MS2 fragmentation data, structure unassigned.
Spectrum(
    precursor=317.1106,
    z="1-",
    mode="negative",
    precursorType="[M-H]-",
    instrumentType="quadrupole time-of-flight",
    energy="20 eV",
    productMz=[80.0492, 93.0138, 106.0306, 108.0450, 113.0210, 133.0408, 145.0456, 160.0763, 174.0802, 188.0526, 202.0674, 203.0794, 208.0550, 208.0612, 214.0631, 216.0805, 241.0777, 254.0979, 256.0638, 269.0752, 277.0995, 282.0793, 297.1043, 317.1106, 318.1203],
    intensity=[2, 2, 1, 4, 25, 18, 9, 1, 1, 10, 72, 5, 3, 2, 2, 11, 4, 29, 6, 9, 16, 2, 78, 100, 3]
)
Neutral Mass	318.1180
Precursor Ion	C17H15F2N2O2-
Fragments	297.1043 C17H14FN2O2-, 277.0995 C17H13N2O2-, 269.0752 C15H10FN2O2-, 133.0408 C7H5N2O-, 113.0210 C6H3F2-
Neutral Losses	FH (hydrogen fluoride) to 297.1043
Formula	C17H16F2N2O2
Rdbe	10
Groups	amide; benzene ring; pyridine; aryl fluoride
Smiles	Cn1ccc(C(=O)NC(c2cc(F)ccc2F)C2CC2)cc1=O
